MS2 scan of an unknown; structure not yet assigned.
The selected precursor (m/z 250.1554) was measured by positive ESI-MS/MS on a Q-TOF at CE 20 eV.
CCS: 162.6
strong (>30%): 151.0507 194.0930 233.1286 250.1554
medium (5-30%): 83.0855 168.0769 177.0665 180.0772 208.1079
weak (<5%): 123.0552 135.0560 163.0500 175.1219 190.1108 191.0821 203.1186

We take [M+H]+, so the intact neutral weighs 250.1554 - 1.0073 = 249.1481 Da.
Mass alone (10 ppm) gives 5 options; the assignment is C13H19N3O2, error +1.6 ppm, RDBE 6.
Fragment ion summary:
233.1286 C13H17N2O2+, loss of ammonia (H3N)
208.1079 C10H14N3O2+, loss of C3H6
194.0930 C9H12N3O2+, loss of C4H8
180.0772 C8H10N3O2+, loss of C5H10
177.0665 C9H9N2O2+, loss of C4H11N
175.1219 C11H15N2+, loss of C2H5NO2
168.0769 C7H10N3O2+, loss of C6H10
151.0507 C7H7N2O2+, loss of C6H13N
83.0855 C6H11+, loss of C7H9N3O2
Final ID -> NC(=O)c1cc(NC(C)CC2CC2)cnc1OC | C13H19N3O2
Isomers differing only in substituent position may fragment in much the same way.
